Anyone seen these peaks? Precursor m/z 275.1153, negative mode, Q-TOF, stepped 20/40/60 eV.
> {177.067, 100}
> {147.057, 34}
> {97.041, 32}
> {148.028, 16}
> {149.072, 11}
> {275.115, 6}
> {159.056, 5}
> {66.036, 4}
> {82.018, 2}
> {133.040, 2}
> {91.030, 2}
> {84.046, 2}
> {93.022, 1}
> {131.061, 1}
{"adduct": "[M-H]-", "formula": "C13H16N4O3", "fragments": "177.067 C9H9N2O2-, 147.057 C8H7N2O-, 97.041 C4H5N2O-", "smiles": "Cn1cc(OC2COCC2NC(=O)c2ccc[nH]2)cn1"}
